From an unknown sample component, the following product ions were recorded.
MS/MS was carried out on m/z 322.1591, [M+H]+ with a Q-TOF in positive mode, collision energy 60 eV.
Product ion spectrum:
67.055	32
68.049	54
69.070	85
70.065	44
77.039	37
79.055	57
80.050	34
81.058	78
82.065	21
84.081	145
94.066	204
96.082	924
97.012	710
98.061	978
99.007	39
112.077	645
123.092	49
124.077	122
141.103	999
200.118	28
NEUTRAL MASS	321.1511
PRECURSOR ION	C16H24N3O2S+
DIAGNOSTIC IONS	84.081 = tetrahydropyridinium (piperidine type)
FORMULA	C16H23N3O2S
GROUPS	amide; tertiary amine; piperidine; thiophene
SMILES	NC(=O)C1CCN(CC(=O)N(Cc2ccsc2)C2CC2)CC1
